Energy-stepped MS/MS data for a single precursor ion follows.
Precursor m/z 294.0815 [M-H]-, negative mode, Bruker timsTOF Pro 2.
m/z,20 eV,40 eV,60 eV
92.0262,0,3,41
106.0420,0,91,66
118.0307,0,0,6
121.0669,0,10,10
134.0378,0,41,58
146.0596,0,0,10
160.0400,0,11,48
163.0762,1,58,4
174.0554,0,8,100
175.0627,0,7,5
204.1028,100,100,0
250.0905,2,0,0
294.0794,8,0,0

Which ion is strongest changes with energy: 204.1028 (C12H14NO2-) at the low end, 174.0554 (C10H8NO2-) at the high end.
Q: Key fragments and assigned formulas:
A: 204.1028 C12H14NO2-, 174.0554 C10H8NO2-, 160.0400 C9H6NO2-, 134.0378 C8H6O2-, 121.0669 C8H9O-, 106.0420 C7H6O-, 92.0262 C6H4O-
Q: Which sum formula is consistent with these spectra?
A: C14H17NO4S
Q: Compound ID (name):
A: 3-(4-ethoxybenzamido)thiolane-3-carboxylic acid
Q: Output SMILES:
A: CCOc1ccc(C(=O)NC2(C(=O)O)CCSC2)cc1
